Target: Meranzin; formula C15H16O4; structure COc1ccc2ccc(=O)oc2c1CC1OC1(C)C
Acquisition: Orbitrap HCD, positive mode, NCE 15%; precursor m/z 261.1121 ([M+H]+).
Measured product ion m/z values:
	177.0544 (0.026) "C10H9O3+"
	187.0388 (0.021) "C11H7O3+"
	189.0543 (1.000) "C11H9O3+"
	243.1015 (0.294) "C15H15O3+"
	261.1120 (0.253) "C15H17O4+"
